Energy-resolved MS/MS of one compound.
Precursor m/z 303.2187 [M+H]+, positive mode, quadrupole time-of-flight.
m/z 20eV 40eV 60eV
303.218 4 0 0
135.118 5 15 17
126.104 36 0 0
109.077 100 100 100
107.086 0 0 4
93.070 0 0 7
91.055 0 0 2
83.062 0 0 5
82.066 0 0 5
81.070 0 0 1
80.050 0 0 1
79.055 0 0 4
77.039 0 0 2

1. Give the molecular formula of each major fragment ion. 135.118 C10H15+; 126.104 C6H12N3+; 109.077 C6H9N2+
2. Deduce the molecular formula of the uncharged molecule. C17H26N4O
3. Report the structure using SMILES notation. CC(NC(=O)NC12CC3CC(CC(C3)C1)C2)c1ccn(C)n1
4. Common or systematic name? 1-(adamantan-1-yl)-3-[1-(1-methyl-1H-pyrazol-3-yl)ethyl]urea
